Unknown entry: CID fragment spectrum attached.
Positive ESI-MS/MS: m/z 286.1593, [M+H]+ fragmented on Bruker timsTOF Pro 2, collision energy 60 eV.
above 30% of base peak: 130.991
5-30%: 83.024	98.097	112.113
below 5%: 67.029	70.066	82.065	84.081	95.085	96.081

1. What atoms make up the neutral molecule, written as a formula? C13H23N3O2S
2. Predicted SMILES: CC1CCCCCN1S(=O)(=O)c1cnn(C(C)C)c1
3. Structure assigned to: 2-methyl-1-{[1-(propan-2-yl)-1H-pyrazol-4-yl]sulfonyl}azepane
